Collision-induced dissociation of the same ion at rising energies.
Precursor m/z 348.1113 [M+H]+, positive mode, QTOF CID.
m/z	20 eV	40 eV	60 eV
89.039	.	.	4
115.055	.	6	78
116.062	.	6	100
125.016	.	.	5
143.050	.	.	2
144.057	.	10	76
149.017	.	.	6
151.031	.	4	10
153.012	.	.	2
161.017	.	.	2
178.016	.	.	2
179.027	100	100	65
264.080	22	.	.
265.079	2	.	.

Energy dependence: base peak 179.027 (C10H8ClO+) at low CE -> 116.062 (C9H8+) at high CE.
- Interpreted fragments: 264.080 C14H15ClNO2+; 179.027 C10H8ClO+; 151.031 C9H8Cl+; 116.062 C9H8+; 115.055 C9H7+
- Deduce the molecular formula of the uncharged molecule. C17H18ClN3O3
- Give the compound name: (3R,5R)-1-[(6-chloro-2H-chromen-3-yl)methyl]-5-(5-methyl-1,3,4-oxadiazol-2-yl)pyrrolidin-3-ol
- Inferred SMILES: Cc1nnc(C2CC(O)CN2CC2=Cc3cc(Cl)ccc3OC2)o1
